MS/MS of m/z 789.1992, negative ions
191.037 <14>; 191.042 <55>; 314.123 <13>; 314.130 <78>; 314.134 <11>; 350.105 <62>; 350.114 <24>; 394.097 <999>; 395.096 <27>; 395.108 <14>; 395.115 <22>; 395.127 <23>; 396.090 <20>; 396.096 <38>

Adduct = [2M-H]-
Formula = C21H18ClN3O3
Precursor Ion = C42H35Cl2N6O6-
Fragments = 394.097 C21H17ClN3O3-, 314.130 C20H16N3O-
Rdbe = 14
Smiles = Cc1cc(C(=O)N2Cc3ccccc3CC2C(=O)O)nn1-c1ccccc1Cl
Instrument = Bruker timsTOF Pro 2
Collision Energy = 40 eV
Ccs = 266.2
